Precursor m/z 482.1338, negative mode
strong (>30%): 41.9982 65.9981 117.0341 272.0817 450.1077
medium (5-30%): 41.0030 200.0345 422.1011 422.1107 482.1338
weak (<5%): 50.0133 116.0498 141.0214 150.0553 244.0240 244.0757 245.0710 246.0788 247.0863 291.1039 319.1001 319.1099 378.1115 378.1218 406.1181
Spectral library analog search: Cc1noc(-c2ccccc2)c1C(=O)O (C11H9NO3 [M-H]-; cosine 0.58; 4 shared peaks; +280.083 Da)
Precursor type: [M-H]-
Which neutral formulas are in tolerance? C12H28ClFN7O8P (+0.3 ppm), C19H24F2N7O2PS (-1.5 ppm), C27H21N3O6 (-4.1 ppm); 169 CHNOPSFCl formulas within 5 ppm
Write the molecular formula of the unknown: C27H21N3O6
Which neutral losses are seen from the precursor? CH4O (methanol) to 450.1077
Any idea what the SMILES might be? COC(=O)c1ccc(C(=O)OC)c(NC(=O)c2c(-c3ccccc3)c(-c3ccccc3)n[nH]c2=O)c1
Instrument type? Orbitrap ID-X, MSn scans merged into one pseudo-MS2
Collision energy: NCE 20/30/40/60 merged
